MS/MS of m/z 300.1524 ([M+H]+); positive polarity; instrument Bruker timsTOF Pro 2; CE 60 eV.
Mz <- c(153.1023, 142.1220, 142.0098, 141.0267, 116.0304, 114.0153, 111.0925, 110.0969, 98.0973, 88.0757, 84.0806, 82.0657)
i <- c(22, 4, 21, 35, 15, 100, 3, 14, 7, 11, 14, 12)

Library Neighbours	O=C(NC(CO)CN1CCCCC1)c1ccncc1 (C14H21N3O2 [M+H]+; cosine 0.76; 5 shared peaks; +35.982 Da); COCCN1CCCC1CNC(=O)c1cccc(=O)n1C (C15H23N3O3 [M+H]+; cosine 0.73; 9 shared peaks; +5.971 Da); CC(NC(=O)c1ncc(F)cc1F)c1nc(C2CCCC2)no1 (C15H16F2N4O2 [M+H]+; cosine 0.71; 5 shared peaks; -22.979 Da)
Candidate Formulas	C14H19F2N3O2 (+2.0 ppm), C13H24ClF2NO2 (-4.1 ppm), C10H26N3O3PS (+6.3 ppm), C16H26ClNS (-7.8 ppm); 22 CHNOPSFCl formulas within 10 ppm
Formula	C14H19F2N3O2
Fragments	153.1023 C8H13N2O+; 142.0098 C6H2F2NO+; 141.0267 C6H3F2N2+; 116.0304 C5H4F2N+; 114.0153 C5H2F2N+
Smiles	COCCN1CCC(NC(=O)c2ncc(F)cc2F)CC1
